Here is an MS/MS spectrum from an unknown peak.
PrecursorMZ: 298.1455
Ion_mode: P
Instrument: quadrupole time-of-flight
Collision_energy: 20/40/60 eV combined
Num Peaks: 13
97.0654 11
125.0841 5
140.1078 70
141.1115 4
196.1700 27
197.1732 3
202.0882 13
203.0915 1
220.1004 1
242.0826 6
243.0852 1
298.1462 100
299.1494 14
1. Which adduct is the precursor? [M+Na]+
2. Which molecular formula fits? C13H25NO3S
3. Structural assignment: CC1(C)CC1C(=O)N(CCS(C)(=O)=O)C(C)(C)C
